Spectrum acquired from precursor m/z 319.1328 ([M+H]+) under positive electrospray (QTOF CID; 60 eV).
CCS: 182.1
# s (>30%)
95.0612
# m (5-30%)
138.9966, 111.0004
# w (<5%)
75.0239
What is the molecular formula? C16H19ClN4O. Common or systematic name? 1-(4-chlorobenzoyl)-4-[(1-methyl-1H-pyrazol-5-yl)methyl]piperazine. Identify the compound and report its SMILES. C1CN(Cc2ccnn2C)CCN1C(=O)c1ccc(Cl)cc1.
